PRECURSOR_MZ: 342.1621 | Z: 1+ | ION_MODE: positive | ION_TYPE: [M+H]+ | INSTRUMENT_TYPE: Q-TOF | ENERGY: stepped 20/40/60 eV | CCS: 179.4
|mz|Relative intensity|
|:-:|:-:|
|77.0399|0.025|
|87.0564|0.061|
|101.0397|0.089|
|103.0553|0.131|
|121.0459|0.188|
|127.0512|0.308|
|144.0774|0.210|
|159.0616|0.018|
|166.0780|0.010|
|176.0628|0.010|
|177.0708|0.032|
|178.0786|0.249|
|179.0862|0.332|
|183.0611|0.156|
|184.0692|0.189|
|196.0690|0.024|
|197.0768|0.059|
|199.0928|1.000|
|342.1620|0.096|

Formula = C19H20FN3O2
Smiles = O=C(CNC(Cc1ccccc1)c1ccccc1F)N1CCNC1=O
Name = 1-(2-{[1-(2-fluorophenyl)-2-phenylethyl]amino}acetyl)imidazolidin-2-one
